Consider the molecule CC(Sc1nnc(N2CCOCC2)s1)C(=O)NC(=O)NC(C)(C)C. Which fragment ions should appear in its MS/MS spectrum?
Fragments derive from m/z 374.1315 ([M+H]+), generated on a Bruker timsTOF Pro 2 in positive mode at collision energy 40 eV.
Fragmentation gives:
Dominant at m/z 258.037, 230.042, 182.093, 154.098, 113.071.
Intermediate at m/z 301.043, 203.019, 202.011, 130.033, 115.050, 114.055, 69.045.
Minor at m/z 260.034, 232.038, 205.018, 86.060.
